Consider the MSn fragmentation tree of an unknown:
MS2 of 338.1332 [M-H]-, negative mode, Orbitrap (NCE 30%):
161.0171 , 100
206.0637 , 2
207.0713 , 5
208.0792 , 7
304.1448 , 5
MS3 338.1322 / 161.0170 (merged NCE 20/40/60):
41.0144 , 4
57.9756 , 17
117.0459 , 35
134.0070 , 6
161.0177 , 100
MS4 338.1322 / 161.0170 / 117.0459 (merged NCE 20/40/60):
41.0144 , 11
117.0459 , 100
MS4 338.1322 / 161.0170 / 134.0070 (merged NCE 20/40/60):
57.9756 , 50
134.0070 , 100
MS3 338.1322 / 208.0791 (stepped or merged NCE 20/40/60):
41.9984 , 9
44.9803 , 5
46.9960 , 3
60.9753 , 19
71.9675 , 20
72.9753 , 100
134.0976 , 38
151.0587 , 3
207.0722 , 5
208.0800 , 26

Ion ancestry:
C19H20N3OS-, minus C11H15NO gives C8H5N2S-, minus CS gives C7H5N2-
C19H20N3OS-, minus C11H15NO gives C8H5N2S-, minus CHN gives C7H4NS-
C19H20N3OS-, minus C8H6N2 gives C11H14NOS-
{"formula": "C19H21N3OS", "smiles": "Cc1cc(C)c(NC(=O)CSCc2nc3ccccc3[nH]2)c(C)c1"}
